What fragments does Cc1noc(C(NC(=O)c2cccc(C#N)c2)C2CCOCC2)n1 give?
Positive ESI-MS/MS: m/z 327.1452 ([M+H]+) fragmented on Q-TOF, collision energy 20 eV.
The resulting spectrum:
79.0547 2
85.0395 5
97.0650 30
102.0343 4
112.0754 4
114.0914 3
130.0292 100
147.0558 5
151.0867 13
163.0872 4
181.0976 16
213.1023 21
225.1023 5
243.1130 51
309.1330 6
327.1442 61
CCS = 179.9
